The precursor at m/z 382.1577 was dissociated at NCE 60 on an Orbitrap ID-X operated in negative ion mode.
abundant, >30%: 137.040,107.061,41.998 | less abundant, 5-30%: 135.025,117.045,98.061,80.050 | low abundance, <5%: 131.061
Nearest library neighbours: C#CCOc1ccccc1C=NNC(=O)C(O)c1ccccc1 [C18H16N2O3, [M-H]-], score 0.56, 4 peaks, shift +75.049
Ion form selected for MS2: [M-H]-
Anyone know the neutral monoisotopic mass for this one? 383.1645
Candidate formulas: C13H24ClF2N7O2 (+0.4 ppm), C23H26ClNO2 (-0.6 ppm), C12H24F2N7O3P (+0.9 ppm), C21H22FN3O3 (+1.2 ppm), C13H29N5O4S2 (-2.9 ppm); 42 CHNOPSFCl formulas within 5 ppm
Deduce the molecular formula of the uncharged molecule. C21H22FN3O3
Substructure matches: amide, aniline nitrogen, benzene ring, piperidine, aryl fluoride
Translate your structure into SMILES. NC(=O)C1CCN(c2ccccc2NC(=O)C2Cc3cc(F)ccc3O2)CC1
